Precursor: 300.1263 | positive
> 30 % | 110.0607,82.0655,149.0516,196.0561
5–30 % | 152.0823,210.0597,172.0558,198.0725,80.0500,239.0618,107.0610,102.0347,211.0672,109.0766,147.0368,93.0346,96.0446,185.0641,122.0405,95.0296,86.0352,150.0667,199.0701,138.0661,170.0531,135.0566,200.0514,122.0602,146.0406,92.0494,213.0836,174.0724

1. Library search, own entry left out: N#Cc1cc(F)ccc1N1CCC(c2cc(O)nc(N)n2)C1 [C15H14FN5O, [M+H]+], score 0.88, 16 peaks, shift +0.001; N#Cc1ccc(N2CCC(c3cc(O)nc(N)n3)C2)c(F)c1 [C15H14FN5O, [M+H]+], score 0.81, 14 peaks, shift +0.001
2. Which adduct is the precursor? [M+H]+
3. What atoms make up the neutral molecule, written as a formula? C15H14FN5O
4. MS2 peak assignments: 239.0618 C14H8FN2O+; 172.0558 C11H7FN+; 152.0823 C7H10N3O+; 150.0667 C7H8N3O+; 149.0516 C8H6FN2+; 147.0368 C8H4FN2+; 122.0405 C7H5FN+; 95.0296 C6H4F+
5. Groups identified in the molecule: aniline nitrogen; nitrile; benzene ring; pyrrolidine; pyrimidine; aryl fluoride
6. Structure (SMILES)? N#Cc1c(F)cccc1N1CCC(c2cc(O)nc(N)n2)C1
7. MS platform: Bruker timsTOF Pro 2
8. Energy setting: 60 eV
9. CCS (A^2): 162.1
